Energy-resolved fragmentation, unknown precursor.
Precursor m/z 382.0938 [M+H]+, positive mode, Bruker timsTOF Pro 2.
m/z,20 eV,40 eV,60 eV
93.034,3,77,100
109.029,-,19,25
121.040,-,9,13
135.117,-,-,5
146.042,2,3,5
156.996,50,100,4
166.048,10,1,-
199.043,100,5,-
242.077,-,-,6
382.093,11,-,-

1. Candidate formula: C15H18F3NO5S
2. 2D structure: CC(C)Oc1ccc(S(=O)(=O)N2CCC(C(=O)O)(C(F)(F)F)C2)cc1
